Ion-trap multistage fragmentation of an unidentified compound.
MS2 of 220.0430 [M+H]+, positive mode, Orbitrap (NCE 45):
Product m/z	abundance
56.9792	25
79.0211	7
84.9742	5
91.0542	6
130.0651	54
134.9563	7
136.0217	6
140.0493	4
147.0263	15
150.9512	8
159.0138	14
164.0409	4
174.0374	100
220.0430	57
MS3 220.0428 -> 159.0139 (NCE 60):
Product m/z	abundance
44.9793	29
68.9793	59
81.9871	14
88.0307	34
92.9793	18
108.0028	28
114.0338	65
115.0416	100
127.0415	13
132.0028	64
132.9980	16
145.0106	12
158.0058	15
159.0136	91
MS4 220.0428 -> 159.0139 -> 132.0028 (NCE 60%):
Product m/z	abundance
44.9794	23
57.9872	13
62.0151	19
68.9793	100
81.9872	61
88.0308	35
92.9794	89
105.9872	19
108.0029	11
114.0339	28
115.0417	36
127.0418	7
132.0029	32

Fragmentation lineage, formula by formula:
C11H10NO2S+ -(C2H5O2)-> C9H5NS+ -(CHN)-> C8H4S+
Chemical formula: C11H9NO2S
Putative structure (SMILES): Cc1ccc(-c2nc(C(=O)O)cs2)cc1
